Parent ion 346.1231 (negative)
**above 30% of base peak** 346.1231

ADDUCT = [M-H]-
CANDIDATE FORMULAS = C17H21N3O3S (0.0 ppm), C12H24F3N3OS2 (-2.6 ppm), C12H16F3N7O2 (-4.0 ppm); 37 CHNOPSFCl formulas within 5 ppm
FORMULA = C17H21N3O3S
INSTRUMENT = Orbitrap ID-X
COLLISION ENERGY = 20% (normalized)
